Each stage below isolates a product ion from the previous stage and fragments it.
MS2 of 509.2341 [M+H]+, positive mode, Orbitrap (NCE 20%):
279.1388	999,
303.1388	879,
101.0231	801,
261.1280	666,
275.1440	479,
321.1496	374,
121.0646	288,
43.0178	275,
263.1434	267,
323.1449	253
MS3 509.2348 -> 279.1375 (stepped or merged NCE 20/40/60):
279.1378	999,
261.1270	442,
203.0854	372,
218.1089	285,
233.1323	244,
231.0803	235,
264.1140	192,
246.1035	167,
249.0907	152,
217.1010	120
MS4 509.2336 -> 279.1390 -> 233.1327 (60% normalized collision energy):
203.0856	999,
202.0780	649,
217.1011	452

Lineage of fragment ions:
C27H35F2O7+ -(C11H15FO4)-> C16H20FO3+ -(CH2O2)-> C15H18FO+
From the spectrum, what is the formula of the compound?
C27H34F2O7
Q: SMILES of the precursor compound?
CCCC(=O)OC1(C(=O)COC(C)=O)CCC2C3CC(F)C4=CC(=O)C=CC4(C)C3(F)C(O)CC21C
Name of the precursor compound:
difluprednate
